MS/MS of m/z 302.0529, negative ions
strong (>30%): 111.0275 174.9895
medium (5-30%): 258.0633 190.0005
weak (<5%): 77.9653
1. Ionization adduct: [M-H]-
2. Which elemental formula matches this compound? C12H17NO4S2
3. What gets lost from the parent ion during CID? CO2 (carbon dioxide) to 258.0633
4. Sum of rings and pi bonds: 5
5. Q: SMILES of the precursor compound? CCc1ccc(S(=O)(=O)N2CC(C)C(C(=O)O)C2)s1
6. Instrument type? Bruker timsTOF Pro 2
7. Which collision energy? 40 eV
8. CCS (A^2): 166.4
